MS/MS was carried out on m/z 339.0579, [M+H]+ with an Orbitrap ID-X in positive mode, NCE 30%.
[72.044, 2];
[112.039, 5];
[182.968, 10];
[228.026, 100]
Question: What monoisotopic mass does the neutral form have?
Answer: 338.0507
Question: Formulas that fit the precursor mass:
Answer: C13H14N4O3S2 (-0.3 ppm), C11H8F2N8OS (-1.1 ppm), C14H20Cl2O3S (-1.2 ppm), C11H15ClN2O8 (-3.2 ppm); 64 CHNOPSFCl formulas within 5 ppm
Question: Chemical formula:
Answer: C13H14N4O3S2
Question: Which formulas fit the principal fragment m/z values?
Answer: 228.026 C8H10N3OS2+; 182.968 C6H3N2OS2+; 112.039 C5H6NO2+
Question: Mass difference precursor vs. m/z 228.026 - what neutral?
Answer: C5H5NO2
Question: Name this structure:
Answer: 2-{[(2-furoylamino)carbothioyl]amino}-N,N,4-trimethyl-1,3-thiazole-5-carboxamide
Question: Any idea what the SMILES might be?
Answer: Cc1nc(NC(=S)NC(=O)c2ccco2)sc1C(=O)N(C)C
